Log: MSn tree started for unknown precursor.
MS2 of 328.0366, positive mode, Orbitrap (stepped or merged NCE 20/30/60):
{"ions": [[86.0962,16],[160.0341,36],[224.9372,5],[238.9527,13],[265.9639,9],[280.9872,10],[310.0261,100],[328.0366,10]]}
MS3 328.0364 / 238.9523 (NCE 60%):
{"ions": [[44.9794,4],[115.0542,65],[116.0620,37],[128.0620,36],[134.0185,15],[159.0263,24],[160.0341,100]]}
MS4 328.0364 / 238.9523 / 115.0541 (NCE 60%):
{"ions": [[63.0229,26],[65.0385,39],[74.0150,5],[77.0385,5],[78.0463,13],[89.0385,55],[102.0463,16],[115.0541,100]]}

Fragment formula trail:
C14H19BrNOS+, minus C4H11NO gives C10H8BrS+
{"adduct": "[M+H]+", "formula": "C14H18BrNOS", "smiles": "CCN(CC)CC(O)c1cc2cc(Br)ccc2s1"}
